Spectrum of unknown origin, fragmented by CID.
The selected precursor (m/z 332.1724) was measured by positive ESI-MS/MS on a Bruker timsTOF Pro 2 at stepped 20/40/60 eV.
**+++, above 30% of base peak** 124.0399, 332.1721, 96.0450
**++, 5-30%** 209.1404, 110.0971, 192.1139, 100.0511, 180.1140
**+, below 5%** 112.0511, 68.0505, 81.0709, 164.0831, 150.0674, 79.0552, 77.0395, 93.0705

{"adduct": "[M+H]+", "neutral_mass": "331.1644", "precursor_ion": "C16H22N5O3+", "fragments": "209.1404 C10H17N4O+; 124.0399 C6H6NO2+; 96.0450 C5H6NO+", "formula": "C16H21N5O3", "rdbe": "9", "groups": "amide; pyrrolidine", "smiles": "Cn1c(C2C(C3CC3)CCN2C(=O)CCc2ccon2)n[nH]c1=O"}
